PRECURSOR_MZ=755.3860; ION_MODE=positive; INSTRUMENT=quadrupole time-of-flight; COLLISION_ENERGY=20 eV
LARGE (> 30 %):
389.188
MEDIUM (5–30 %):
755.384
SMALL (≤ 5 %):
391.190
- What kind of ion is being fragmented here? [2M+Na]+
- Write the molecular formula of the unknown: C19H30N2O3S
